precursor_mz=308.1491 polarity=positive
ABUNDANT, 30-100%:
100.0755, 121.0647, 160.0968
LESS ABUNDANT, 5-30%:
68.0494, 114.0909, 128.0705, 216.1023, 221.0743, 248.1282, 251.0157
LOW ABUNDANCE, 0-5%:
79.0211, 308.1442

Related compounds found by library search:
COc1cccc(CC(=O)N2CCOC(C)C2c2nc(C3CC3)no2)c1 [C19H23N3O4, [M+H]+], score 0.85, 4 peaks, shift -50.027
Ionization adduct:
[M+H]+
Neutral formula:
C16H21NO5
Rings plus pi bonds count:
7
Functional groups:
ester; amide; methoxy; benzene ring; pyrrolidine
Molecular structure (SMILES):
COC(=O)C1CC(OC)CN1C(=O)Cc1cccc(OC)c1
MS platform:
Orbitrap ID-X
Energy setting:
NCE 30
